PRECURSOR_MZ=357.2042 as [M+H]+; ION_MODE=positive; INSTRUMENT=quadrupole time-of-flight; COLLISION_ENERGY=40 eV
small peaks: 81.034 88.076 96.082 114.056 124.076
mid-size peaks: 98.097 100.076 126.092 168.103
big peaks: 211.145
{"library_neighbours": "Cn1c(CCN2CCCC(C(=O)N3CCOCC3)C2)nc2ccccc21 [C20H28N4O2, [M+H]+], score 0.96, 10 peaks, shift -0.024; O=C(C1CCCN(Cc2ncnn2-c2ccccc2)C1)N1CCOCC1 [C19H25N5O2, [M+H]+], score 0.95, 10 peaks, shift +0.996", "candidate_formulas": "C16H29N4O3P (-2.3 ppm), C18H24N6O2 (+2.4 ppm), C17H34ClFO2S (+4.8 ppm), C15H25F5N4 (-8.5 ppm); 48 CHNOPSFCl formulas within 10 ppm", "formula": "C18H24N6O2", "smiles": "O=C(C1CCCN(Cc2nnnn2-c2ccccc2)C1)N1CCOCC1"}
